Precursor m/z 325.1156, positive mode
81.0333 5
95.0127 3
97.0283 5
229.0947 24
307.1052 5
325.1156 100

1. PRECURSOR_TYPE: [M+H]+
2. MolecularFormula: C16H15F3N2O2
3. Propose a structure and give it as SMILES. O=C(Nc1cc(C(F)(F)F)ccc1N1CCCC1)c1ccco1
4. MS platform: Orbitrap ID-X
5. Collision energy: 20% (normalized)
